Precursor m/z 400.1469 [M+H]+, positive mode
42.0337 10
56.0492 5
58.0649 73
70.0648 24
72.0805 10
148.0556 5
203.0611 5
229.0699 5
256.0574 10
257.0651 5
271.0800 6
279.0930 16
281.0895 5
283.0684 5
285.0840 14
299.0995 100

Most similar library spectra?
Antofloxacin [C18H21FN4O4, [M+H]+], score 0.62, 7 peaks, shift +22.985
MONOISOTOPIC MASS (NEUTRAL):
399.1394
Which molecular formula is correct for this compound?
C21H19F2N3O3
Assign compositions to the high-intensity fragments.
299.0995 C17H13F2N2O+, 70.0648 C4H8N+, 58.0649 C3H8N+
Name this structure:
Difloxacin
Compound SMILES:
CN1CCN(c2cc3c(cc2F)c(=O)c(C(=O)O)cn3-c2ccc(F)cc2)CC1
Instrument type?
Orbitrap ID-X
CE:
NCE 60%
